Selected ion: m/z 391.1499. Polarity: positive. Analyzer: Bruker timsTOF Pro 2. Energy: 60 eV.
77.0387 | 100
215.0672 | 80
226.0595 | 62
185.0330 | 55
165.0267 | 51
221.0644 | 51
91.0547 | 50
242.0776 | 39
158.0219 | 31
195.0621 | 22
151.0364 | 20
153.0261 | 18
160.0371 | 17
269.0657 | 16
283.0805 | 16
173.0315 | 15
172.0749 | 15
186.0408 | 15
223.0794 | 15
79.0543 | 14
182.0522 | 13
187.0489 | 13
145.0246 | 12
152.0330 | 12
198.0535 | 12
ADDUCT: [M+H]+
NEUTRAL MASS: 390.1416
FORMULA: C18H17F3N6O
FRAGMENTS: 226.0595 C10H7F3N3+; 160.0371 C7H5F3N+; 158.0219 C7H3F3N+; 91.0547 C7H7+; 77.0387 C6H5+
RDBE: 12
SMILES: C#CCCC1(CCC(=O)Nc2cc(-c3n[nH]c(C)n3)cc(C(F)(F)F)c2)N=N1
